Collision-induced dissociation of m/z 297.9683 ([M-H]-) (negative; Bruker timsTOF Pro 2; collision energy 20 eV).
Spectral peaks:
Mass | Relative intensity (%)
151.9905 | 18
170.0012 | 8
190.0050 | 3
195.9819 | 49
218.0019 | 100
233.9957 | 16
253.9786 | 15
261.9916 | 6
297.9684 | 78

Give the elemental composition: C12H7Cl2NO4. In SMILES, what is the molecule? O=C(O)c1cc(Cl)cc(NC(=O)c2ccc(Cl)o2)c1. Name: 3-chloro-5-(5-chlorofuran-2-amido)benzoic acid.
